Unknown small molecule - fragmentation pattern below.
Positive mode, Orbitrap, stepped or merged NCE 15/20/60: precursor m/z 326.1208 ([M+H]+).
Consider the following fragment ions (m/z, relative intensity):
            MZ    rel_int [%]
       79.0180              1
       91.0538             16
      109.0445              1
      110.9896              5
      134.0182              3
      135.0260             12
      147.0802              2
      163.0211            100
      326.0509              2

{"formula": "C19H19NO2S", "smiles": "O=C(CCCc1ccccc1)NCc1ccc(-c2ccsc2)o1"}
